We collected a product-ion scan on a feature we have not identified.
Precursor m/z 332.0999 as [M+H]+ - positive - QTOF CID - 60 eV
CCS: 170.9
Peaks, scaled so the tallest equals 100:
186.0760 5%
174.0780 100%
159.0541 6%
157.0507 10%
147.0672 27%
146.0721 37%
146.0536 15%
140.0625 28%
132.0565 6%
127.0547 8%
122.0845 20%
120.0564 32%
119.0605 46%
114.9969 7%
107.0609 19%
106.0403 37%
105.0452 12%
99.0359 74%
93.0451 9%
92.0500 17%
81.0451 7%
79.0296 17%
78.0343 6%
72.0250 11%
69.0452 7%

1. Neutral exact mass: 331.0915
2. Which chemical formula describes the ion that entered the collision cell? C12H16F2N5O2S+
3. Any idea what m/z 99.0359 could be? C4H4FN2+
4. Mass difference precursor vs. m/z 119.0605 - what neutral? C5H9F2N3O2S
5. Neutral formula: C12H15F2N5O2S
6. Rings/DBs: 7
7. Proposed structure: Cn1cc(NS(=O)(=O)c2cnn(C3CCC3)c2)c(C(F)F)n1
